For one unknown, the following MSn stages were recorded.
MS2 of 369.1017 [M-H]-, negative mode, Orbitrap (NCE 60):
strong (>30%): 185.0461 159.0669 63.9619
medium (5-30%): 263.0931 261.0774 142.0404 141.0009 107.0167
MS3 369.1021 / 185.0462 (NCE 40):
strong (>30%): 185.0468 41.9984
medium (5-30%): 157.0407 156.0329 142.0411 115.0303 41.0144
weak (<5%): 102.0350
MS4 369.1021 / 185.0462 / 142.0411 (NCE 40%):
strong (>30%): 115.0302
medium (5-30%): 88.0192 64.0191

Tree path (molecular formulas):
C18H17N4O3S-, minus C9H12O2S gives C9H5N4O-, minus CHNO gives C8H4N3-
Q: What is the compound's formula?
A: C18H18N4O3S
Q: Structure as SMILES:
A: CC(C)S(=O)(=O)c1ccccc1C(=O)Nc1cccc(-c2ncn[nH]2)c1
